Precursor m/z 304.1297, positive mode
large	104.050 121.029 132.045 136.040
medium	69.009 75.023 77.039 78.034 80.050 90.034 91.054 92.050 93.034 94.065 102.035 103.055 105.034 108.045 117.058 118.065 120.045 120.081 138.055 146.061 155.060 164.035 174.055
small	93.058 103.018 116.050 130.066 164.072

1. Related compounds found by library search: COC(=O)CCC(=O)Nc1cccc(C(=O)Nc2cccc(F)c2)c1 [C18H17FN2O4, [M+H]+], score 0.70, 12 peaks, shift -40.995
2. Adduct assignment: [M+H]+
3. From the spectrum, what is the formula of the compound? C15H17N3O4
4. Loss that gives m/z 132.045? C7H12N2O3
5. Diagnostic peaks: 77.039 = phenyl
6. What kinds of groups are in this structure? carboxylic acid; amide; benzene ring
7. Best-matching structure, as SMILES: CC(C)c1noc(CCC(=O)Nc2cccc(C(=O)O)c2)n1
8. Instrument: Bruker timsTOF Pro 2
9. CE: 60 eV
10. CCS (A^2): 176.1
